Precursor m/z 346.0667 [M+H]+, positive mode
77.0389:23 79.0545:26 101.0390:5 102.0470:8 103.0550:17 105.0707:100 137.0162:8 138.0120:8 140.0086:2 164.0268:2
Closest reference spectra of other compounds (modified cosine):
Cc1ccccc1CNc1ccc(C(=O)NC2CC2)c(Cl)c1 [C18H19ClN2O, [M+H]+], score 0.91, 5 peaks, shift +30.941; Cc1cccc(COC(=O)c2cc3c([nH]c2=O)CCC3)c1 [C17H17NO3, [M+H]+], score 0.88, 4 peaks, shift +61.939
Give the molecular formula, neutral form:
C18H16ClNO2S
Write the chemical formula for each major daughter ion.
105.0707 C8H9+; 79.0545 C6H7+; 77.0389 C6H5+
Which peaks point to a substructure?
77.0389 = phenyl
Structure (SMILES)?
Cc1ccc(CS(=O)Cc2coc(-c3ccccc3Cl)n2)cc1
MS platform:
Bruker timsTOF Pro 2
Which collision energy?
60 eV
CCS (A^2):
166.1
